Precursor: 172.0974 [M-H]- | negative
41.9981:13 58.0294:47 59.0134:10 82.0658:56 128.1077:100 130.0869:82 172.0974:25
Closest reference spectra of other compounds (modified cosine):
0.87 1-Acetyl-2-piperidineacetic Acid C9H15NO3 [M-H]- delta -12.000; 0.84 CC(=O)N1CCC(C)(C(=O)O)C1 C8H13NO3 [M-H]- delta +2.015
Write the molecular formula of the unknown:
C8H15NO3
Fragment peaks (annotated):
130.0869 C6H12NO2-, 128.1077 C7H14NO-, 82.0658 C5H8N-, 59.0134 C2H3O2-, 58.0294 C2H4NO-, 41.9981 CNO-
To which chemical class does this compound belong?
Fatty Acyls / Fatty acids and conjugates
SMILES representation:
CC(=O)NCCCCCC(=O)O
Name:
6-Acetamidohexanoic acid
Which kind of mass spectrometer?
Orbitrap ID-X
CE:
NCE 30
